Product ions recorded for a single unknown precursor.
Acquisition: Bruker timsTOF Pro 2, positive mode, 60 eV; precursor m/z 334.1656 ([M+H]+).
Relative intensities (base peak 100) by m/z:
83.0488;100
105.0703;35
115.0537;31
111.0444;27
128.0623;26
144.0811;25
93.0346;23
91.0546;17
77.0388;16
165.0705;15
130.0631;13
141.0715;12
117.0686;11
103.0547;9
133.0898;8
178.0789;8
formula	C18H23NO5
smiles	Cc1ccccc1C1CN(C(=O)C2=CC(O)C(O)C(O)C2)CCO1
